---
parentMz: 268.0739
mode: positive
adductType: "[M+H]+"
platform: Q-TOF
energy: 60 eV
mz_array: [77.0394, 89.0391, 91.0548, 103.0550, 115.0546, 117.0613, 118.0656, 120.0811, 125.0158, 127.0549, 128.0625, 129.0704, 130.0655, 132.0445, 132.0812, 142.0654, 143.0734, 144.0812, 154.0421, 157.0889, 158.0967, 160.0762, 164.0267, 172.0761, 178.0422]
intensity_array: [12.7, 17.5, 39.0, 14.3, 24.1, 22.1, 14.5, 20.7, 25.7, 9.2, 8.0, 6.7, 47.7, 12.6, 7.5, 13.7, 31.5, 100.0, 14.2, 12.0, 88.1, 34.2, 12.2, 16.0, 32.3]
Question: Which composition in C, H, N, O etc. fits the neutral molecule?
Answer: C13H14ClNO3
Question: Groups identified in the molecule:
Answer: carboxylic acid; amide; benzene ring; aryl chloride
Question: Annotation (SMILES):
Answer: Cc1ccc(N(C)C(=O)C2CC2C(=O)O)cc1Cl
